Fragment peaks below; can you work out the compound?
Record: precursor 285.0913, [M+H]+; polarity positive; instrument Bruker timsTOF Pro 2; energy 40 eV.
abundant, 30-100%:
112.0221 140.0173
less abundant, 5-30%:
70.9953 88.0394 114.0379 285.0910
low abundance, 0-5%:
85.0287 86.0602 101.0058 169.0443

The [M+H]+ assignment implies a neutral mass of 285.0913 - 1.0073 = 284.0840 Da.
Against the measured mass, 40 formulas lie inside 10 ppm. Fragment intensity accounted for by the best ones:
C12H16N2O4S +3.3 ppm, 100%
C10H13FN6OS -5.4 ppm, 94%
C12H17ClN4S -7.8 ppm, 92%
C7H14F2N6O2S -9.4 ppm, 100%
Tied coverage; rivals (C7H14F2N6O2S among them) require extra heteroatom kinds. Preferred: C12H16N2O4S, +3.3 ppm, RDBE 6.
Product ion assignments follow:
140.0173 C6H6NOS+, loss of C6H11NO3
114.0379 C5H8NS+, loss of C7H9NO4
112.0221 C5H6NS+, loss of C7H11NO4
88.0394 C3H6NO2+, loss of C9H11NO2S
85.0287 C4H5O2+, loss of C8H12N2O2S
The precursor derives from 2-[4-(2,4-dimethyl-1,3-thiazole-5-carbonyl)morpholin-2-yl]acetic acid (C12H16N2O4S), SMILES Cc1nc(C)c(C(=O)N2CCOC(CC(=O)O)C2)s1.
